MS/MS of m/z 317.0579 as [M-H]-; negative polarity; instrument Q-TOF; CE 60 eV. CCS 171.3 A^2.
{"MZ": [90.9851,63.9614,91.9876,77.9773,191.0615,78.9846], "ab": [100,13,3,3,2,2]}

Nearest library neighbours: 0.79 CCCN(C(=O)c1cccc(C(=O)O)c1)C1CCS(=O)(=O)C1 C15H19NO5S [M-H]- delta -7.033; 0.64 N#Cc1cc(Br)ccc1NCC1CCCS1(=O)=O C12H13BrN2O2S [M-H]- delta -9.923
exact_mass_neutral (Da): 318.0650
Neutral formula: C13H13F3N2O2S
Equivalents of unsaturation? 7
Annotation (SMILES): N#Cc1ccc(C(F)(F)F)c(NCC2CCCS2(=O)=O)c1
